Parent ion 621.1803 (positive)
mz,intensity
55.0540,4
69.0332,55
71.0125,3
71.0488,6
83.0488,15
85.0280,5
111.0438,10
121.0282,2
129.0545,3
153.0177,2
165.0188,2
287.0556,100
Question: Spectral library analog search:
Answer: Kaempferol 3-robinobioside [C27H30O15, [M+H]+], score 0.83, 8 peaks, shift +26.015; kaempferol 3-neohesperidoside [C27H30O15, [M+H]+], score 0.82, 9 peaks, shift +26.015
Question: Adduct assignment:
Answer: [M+H]+
Question: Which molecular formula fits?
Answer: C29H32O15
Question: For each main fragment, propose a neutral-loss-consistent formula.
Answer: 287.0556 C15H11O6+, 83.0488 C5H7O+, 69.0332 C4H5O+
Question: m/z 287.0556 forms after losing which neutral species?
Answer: C14H22O9
Question: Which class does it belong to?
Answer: Flavonoids / Flavonoid glycosides
Question: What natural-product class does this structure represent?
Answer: Shikimates and Phenylpropanoids / Flavonoids
Question: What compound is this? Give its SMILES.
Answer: CC(=O)OC1C(C)OC(Oc2c(-c3ccc(O)cc3)oc3cc(OC4OC(C)C(O)C(O)C4O)cc(O)c3c2=O)C(O)C1O
Question: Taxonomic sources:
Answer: Epimedium sutchuenense, Dryopteris crassirhizoma
Question: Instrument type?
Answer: Orbitrap ID-X
Question: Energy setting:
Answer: 60% (normalized)
